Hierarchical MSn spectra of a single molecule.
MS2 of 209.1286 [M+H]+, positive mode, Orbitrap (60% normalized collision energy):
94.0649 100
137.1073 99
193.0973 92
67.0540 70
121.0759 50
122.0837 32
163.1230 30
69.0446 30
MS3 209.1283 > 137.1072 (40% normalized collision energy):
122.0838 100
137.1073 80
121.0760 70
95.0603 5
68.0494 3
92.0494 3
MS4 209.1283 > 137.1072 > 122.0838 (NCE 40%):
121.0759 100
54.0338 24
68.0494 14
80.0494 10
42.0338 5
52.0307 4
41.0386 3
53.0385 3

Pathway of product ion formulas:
C11H17N2O2+ -(C3H4O2)-> C8H13N2+ -(CH3)-> C7H10N2+
FORMULA	C11H16N2O2
SMILES	CC(C)c1nc2c([nH]1)CC(C(=O)O)CC2
